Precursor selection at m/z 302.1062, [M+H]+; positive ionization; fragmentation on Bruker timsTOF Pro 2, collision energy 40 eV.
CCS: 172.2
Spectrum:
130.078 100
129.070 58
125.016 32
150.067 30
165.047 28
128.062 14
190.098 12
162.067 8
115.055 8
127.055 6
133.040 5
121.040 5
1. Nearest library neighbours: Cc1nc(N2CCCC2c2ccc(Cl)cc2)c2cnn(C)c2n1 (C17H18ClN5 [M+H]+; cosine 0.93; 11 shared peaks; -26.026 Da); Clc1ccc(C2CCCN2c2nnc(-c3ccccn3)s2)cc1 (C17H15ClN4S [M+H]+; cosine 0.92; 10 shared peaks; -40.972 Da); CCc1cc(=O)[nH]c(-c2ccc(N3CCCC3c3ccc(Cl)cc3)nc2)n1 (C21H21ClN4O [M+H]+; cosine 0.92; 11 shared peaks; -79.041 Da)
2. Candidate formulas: C16H16ClN3O (+2.4 ppm), C8H14F3N5O4 (-2.9 ppm), C8H20ClN5O3S (+4.6 ppm), C10H21Cl2N3O3 (+9.7 ppm); 37 CHNOPSFCl formulas within 10 ppm
3. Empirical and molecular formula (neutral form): C16H16ClN3O
4. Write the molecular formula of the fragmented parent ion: C16H17ClN3O+
5. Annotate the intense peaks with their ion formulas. 190.098 C10H12N3O+; 165.047 C10H10Cl+; 162.067 C8H8N3O+; 150.067 C7H8N3O+; 130.078 C10H10+; 129.070 C10H9+; 128.062 C10H8+; 125.016 C7H6Cl+
6. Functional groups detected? amide; benzene ring; pyridine; pyrrolidine; aryl chloride
7. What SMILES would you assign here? c1(C(N)=O)ccnc(N2CCCC2c2ccc(Cl)cc2)c1
